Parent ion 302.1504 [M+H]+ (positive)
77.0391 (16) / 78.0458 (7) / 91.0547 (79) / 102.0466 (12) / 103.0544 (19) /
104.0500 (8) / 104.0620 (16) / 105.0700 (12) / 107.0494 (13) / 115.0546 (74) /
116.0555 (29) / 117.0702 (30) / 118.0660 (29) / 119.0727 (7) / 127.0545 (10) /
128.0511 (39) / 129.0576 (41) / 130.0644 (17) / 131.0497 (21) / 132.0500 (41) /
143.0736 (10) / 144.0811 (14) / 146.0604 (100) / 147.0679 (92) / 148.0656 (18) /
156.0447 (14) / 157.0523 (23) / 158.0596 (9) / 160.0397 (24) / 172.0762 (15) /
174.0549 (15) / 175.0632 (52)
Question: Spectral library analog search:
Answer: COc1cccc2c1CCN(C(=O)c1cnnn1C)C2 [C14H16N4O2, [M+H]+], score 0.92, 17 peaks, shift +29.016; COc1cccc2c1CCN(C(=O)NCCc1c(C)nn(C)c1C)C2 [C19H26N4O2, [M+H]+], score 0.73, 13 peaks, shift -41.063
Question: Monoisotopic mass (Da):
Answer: 301.1426
Question: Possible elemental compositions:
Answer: C11H22F3N3OS (-1.5 ppm), C16H19N3O3 (+1.6 ppm), C14H16FN7 (-6.6 ppm), C13H23N3O3S (-9.6 ppm); 31 CHNOPSFCl formulas within 10 ppm
Question: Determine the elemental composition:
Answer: C16H19N3O3
Question: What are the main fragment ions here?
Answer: 147.0679 C9H9NO+; 146.0604 C9H8NO+; 91.0547 C7H7+
Question: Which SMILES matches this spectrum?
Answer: COc1cccc2c1CCN(C(=O)Nc1c(C)noc1C)C2
Question: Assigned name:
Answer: N-(3,5-dimethyl-1,2-oxazol-4-yl)-5-methoxy-1,2,3,4-tetrahydroisoquinoline-2-carboxamide
Question: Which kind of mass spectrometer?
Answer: Bruker timsTOF Pro 2
Question: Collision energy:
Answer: 60 eV
Question: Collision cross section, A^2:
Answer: 175.2
